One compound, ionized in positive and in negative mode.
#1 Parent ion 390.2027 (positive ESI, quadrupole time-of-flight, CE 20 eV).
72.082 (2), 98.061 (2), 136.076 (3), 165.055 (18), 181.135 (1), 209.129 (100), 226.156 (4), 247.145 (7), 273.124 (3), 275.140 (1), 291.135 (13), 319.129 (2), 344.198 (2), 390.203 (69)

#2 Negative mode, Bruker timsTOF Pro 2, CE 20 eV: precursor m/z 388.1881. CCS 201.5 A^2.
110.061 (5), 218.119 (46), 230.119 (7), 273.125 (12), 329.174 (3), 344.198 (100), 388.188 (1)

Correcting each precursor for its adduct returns 389.1954 from 390.2027 as [M+H]+; 389.1954 from 388.1881 as [M-H]-.
{"formula": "C20H27N3O5", "fragments": "from the [M-H]- precursor, 344.198 C19H26N3O3-, 273.125 C15H17N2O3-, 230.119 C14H16NO2-, 218.119 C13H16NO2-, 110.061 C6H8NO-", "smiles": "COc1ccc(C(NC(=O)C2CCCN(C(=O)N3CCCC3)C2)C(=O)O)cc1", "name": "2-(4-methoxyphenyl)-2-{[1-(pyrrolidine-1-carbonyl)piperidin-3-yl]formamido}acetic acid"}
